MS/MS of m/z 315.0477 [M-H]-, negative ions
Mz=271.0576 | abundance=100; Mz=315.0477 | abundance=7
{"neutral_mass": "316.0551", "formula": "C12H16N2O4S2", "fragments": "271.0576 C11H15N2O2S2-", "groups": "carboxylic acid; sulfonamide; piperidine; thiazole", "smiles": "C(=O)(O)C1CCCN(S(=O)(=O)c2cnc(C3CC3)s2)C1", "instrument": "Bruker timsTOF Pro 2", "collision_energy": "20 eV", "ccs": "186.1"}
